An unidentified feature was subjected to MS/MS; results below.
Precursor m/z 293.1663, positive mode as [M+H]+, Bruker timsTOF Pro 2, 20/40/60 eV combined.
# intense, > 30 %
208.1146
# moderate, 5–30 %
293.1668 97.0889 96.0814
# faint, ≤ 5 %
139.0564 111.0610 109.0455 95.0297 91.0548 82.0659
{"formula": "C16H21FN2O2", "smiles": "O=C(NC1CC1)C1CCCN1CCOc1cccc(F)c1"}
